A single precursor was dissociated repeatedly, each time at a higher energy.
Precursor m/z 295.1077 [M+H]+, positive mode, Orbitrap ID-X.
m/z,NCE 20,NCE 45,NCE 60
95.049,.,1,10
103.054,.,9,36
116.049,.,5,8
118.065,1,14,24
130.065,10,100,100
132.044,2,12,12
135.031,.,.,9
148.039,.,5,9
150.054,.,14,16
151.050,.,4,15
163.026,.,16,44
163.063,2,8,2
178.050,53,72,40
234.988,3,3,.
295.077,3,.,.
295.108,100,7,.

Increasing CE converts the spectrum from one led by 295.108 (C17H15N2O3+) to one led by 130.065 (C9H8N+).
Q: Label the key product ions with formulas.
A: 178.050 C9H8NO3+, 163.026 C8H5NO3+, 150.054 C8H8NO2+, 132.044 C8H6NO+, 130.065 C9H8N+, 118.065 C8H8N+, 103.054 C8H7+
Q: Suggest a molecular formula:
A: C17H14N2O3
Q: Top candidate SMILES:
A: COc1cc2c(cc1O)N=CC1Cc3ccccc3N1C2=O
